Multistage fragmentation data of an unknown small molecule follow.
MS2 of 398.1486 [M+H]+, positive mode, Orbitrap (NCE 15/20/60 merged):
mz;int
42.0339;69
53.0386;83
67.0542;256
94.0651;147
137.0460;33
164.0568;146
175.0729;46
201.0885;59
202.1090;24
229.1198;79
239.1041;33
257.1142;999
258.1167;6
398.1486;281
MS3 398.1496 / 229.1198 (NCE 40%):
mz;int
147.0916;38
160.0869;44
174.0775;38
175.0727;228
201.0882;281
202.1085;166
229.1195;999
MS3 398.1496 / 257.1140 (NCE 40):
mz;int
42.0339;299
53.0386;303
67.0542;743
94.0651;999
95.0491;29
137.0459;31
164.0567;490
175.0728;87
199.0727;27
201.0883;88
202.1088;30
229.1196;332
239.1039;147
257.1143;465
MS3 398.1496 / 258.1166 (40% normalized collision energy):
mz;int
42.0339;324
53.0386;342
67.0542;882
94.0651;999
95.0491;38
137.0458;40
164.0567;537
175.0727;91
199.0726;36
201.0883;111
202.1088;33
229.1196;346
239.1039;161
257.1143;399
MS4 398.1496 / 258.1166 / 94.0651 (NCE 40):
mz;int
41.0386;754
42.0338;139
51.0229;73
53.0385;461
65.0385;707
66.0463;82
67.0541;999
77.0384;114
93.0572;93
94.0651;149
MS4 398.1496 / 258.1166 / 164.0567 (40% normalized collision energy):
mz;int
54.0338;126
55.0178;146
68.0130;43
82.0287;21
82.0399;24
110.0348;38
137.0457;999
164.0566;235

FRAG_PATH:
C19H21ClN7O+, minus C8H8ClNO gives C11H13N6+
C19H21ClN7O+, minus C7H8ClN gives C12H13N6O+
1. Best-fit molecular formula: C19H20ClN7O
2. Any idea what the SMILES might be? Cc1ccc(NC(=O)C2CCCN(c3ccc(-n4cncn4)nn3)C2)c(Cl)c1
